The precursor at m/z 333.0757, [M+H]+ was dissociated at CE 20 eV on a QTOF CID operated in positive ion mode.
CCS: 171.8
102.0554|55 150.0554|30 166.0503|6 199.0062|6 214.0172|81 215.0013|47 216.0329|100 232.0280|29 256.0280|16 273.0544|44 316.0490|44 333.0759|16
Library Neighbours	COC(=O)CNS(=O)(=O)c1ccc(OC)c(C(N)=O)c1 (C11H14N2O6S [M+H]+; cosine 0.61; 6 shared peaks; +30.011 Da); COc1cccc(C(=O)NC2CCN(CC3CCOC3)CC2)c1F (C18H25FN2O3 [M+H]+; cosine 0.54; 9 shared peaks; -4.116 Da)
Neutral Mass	332.0678
Formula	C12H16N2O7S
Fragments	316.0490 C12H14NO7S+, 273.0544 C10H13N2O5S+, 216.0329 C8H10NO4S+, 214.0172 C8H8NO4S+, 102.0554 C4H8NO2+
Rdbe	6
Smiles	COC(=O)C(CO)NS(=O)(=O)c1ccc(OC)c(C(N)=O)c1
